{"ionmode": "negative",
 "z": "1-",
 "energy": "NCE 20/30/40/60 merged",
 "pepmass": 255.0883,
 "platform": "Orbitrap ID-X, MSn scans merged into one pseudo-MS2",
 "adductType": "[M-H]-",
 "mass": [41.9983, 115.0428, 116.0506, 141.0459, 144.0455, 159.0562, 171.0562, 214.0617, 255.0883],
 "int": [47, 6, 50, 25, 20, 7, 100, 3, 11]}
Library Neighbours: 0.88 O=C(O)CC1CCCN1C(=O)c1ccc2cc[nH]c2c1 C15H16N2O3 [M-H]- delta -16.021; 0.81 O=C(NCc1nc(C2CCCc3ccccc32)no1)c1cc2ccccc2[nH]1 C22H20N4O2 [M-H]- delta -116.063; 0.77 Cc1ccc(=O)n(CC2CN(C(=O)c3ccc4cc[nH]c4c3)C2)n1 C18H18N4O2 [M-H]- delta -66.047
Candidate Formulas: C10H16ClF3N2 (+0.6 ppm), C13H12N4O2 (-1.8 ppm), C8H12F4N4O (+3.3 ppm), C10H18F2O3S (+4.3 ppm); 9 CHNOPSFCl formulas within 5 ppm
Formula: C13H12N4O2
Fragments: 171.0562 C10H7N2O-, 116.0506 C8H6N-, 41.9983 CNO-
Smiles: Cc1noc(CNC(=O)c2cc3ccccc3[nH]2)n1
